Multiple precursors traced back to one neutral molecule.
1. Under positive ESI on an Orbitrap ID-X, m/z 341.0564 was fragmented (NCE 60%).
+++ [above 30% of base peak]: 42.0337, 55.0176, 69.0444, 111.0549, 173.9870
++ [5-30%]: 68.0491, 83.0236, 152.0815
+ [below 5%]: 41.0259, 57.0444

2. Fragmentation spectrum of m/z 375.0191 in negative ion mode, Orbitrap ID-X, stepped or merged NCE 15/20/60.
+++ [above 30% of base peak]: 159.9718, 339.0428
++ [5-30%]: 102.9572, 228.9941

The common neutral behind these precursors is 340.0491 from 341.0564 as [M+H]+; 340.0497 from 375.0191 as [M+Cl]-.
formula	C14H14Cl2N4O2
fragments	from the [M+Cl]- precursor, 339.0428 C14H13Cl2N4O2-; 228.9941 C9H7Cl2N2O-
smiles	Cc1noc(C2CN(CC(=O)Nc3ccc(Cl)c(Cl)c3)C2)n1
